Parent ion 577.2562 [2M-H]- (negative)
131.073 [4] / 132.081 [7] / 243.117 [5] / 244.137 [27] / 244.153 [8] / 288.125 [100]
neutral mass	289.1314
formula	C16H19NO4
fragments	288.125 C16H18NO4-; 132.081 C9H10N-
groups	carboxylic acid, amide, benzene ring
smiles	c1cc(C2CC2C(=O)O)ccc1NC(=O)C1CCCOC1
name	rac-(1R,2R)-2-[4-(oxane-3-amido)phenyl]cyclopropane-1-carboxylic acid
instrument	Bruker timsTOF Pro 2
collision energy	20/40/60 eV combined
ccs	248.3
